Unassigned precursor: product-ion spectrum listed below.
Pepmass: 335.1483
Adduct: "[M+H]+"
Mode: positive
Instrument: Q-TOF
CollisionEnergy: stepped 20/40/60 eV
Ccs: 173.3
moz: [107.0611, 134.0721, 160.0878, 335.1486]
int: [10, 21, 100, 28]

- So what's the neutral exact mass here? 334.1405
- Loss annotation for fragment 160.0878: C8H8F3N
- Assigned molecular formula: C17H17F3N4
- SMILES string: Cc1cc(C)n2cc(CNc3ccccc3CC(F)(F)F)nc2n1
